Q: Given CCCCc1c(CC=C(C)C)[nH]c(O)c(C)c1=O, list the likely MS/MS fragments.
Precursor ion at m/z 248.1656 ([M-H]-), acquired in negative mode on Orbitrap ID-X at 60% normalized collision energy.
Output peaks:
41.9982 6
55.0186 11
83.0136 5
106.0661 2 C7H8N-
118.0662 7 C8H8N-
120.0818 4 C8H10N-
134.0975 11 C9H12N-
136.0405 3 C7H6NO2-
150.0560 100 C8H8NO2-
151.0639 16 C8H9NO2-
162.0562 15 C9H8NO2-
164.0717 12 C9H10NO2-
174.0556 2
178.0873 10 C10H12NO2-
188.0715 9
190.0873 7 C11H12NO2-
204.1027 4 C12H14NO2-
